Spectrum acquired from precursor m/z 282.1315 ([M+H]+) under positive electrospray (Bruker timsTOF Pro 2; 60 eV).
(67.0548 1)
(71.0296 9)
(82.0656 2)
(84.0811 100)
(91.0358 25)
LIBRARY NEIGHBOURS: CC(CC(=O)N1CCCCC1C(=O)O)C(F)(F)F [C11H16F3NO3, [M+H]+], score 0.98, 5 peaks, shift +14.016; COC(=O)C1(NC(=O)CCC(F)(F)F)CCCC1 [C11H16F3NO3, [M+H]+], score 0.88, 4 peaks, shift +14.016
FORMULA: C12H18F3NO3
FRAGMENTS: 91.0358 C4H5F2+, 84.0811 C5H10N+, 71.0296 C4H4F+
SMILES: CC(CC(=O)N1CCCCC1CC(=O)O)C(F)(F)F
